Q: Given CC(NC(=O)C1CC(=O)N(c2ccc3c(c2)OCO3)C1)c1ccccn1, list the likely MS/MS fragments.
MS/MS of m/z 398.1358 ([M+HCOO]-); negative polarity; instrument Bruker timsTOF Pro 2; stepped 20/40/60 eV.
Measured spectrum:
{"mz": [203.0821,352.1317,147.0567], "intensity": [100,14,8], "ion": ["C11H11N2O2-","C19H18N3O4-","C8H7N2O-"]}
